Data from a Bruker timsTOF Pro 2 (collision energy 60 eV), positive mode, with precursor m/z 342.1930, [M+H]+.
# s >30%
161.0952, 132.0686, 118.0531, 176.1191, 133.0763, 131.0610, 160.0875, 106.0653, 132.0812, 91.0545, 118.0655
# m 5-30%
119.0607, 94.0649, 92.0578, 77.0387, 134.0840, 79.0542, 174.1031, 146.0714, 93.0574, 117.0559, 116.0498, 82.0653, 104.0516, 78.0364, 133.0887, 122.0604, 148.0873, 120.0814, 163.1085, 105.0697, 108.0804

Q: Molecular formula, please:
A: C18H23N5O2
Q: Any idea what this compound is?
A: 6-[1-(2-cyclopropyl-4-methyl-1,3-oxazole-5-carbonyl)pyrrolidin-2-yl]-N,N-dimethylpyridazin-3-amine
Q: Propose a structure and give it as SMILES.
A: Cc1nc(C2CC2)oc1C(=O)N1CCCC1c1ccc(N(C)C)nn1
